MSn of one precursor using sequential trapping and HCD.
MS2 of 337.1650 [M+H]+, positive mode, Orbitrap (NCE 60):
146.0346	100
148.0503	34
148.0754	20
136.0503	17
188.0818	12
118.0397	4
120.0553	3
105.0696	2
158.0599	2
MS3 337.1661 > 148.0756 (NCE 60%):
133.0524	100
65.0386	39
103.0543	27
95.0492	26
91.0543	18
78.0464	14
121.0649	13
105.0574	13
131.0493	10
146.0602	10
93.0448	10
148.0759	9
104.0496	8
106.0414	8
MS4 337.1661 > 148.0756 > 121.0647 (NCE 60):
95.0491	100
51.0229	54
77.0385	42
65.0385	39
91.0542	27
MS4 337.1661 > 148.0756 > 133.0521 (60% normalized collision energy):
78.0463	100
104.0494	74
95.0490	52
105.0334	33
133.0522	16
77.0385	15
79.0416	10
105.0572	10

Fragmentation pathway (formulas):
C19H21N4O2+ -(C10H11N3O)-> C9H10NO+ -(CHN)-> C8H9O+
C19H21N4O2+ -(C10H11N3O)-> C9H10NO+ -(CH3)-> C8H7NO+
Question: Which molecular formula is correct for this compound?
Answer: C19H20N4O2
Question: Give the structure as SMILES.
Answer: CC(C)n1ncc2cc(C(=O)N3CCc4ccc(O)cc4C3)cnc21
